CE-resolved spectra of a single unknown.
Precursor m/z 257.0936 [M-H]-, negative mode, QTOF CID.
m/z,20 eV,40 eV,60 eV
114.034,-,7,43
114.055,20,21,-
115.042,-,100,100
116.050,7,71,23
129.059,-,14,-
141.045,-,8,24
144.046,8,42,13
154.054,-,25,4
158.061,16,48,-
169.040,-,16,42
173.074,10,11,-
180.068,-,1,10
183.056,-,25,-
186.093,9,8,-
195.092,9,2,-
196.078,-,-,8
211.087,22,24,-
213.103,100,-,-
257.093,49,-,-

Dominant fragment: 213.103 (C13H13N2O-) at low energy, 115.042 (C8H5N-) at high energy.
1. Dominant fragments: 213.103 C13H13N2O-; 211.087 C13H11N2O-; 183.056 C11H7N2O-; 173.074 C10H9N2O-; 169.040 C10H5N2O-; 158.061 C10H8NO-; 154.054 C10H6N2-; 144.046 C9H6NO-
2. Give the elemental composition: C14H14N2O3
3. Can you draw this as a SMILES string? C(=O)(O)CN(C(=O)c1ccc2[nH]ccc2c1)C1CC1
